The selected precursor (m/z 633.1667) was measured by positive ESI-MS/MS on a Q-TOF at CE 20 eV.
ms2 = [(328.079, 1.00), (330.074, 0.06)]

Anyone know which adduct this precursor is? [2M+Na]+
Best-fit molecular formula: C16H16FNO2S
Precursor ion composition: C32H32F2N2NaO4S2+
